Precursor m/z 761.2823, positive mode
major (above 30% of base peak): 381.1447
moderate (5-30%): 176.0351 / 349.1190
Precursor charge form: [2M+H]+. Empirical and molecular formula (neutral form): C21H20N2O5. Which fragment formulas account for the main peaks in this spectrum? 381.1447 C21H21N2O5+; 349.1190 C20H17N2O4+; 176.0351 C9H6NO3+. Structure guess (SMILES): COC(=O)C1CN(C(=O)c2cccc3c2oc(=O)n3C)CC1c1ccccc1. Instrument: Bruker timsTOF Pro 2. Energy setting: 40 eV. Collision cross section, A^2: 273.1.
